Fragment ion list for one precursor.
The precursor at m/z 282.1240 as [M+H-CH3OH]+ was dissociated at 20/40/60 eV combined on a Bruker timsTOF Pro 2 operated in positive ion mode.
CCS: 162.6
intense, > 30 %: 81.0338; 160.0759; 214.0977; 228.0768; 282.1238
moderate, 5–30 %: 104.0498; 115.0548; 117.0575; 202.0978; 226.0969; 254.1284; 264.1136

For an [M+H-CH3OH]+ ion, the uncharged species has mass 282.1240 + 31.0189 = 313.1429 Da.
With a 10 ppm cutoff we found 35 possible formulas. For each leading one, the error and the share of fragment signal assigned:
C8H21FN7O3P +0.6 ppm, 90%
C17H19N3O3 +0.9 ppm, 100%
C10H25ClN5O2P -1.6 ppm, 78%
C11H20N7O2P +4.2 ppm, 100%
C10H16FN9O2 +5.9 ppm, 100%
Result: C17H19N3O3 (+0.9 ppm, RDBE 10). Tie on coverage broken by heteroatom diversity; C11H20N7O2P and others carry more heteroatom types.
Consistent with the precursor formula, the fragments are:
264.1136 C16H14N3O+, loss of water (H2O)
254.1284 C15H16N3O+, loss of carbon monoxide (CO)
228.0768 C12H10N3O2+, loss of C4H6
214.0977 C12H12N3O+, loss of C4H4O
202.0978 C11H12N3O+, loss of C5H4O
160.0759 C10H10NO+, loss of C6H6N2O
117.0575 C8H7N+, loss of C8H9N2O2
115.0548 C9H7+, loss of C7H9N3O2
104.0498 C7H6N+, loss of C9H10N2O2
Annotation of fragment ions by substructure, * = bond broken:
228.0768 *c1nc(-c2cccc(N3CCCC3=O)c2)no1
160.0759 *c1cccc(N2CCCC2=O)c1
Formula C17H19N3O3 - structure COC(c1nc(-c2cccc(N3CCCC3=O)c2)no1)C1CC1.
